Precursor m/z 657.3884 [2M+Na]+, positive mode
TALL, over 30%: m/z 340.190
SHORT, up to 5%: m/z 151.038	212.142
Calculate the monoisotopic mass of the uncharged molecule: 317.1991. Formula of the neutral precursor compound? C19H27NO3. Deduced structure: C(C(=O)O)C(C)CC(=O)N1CCc2ccc(C(C)(C)C)cc2C1. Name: 5-(7-tert-butyl-1,2,3,4-tetrahydroisoquinolin-2-yl)-3-methyl-5-oxopentanoic acid. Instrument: Bruker timsTOF Pro 2. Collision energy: 40 eV. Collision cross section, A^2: 254.3.
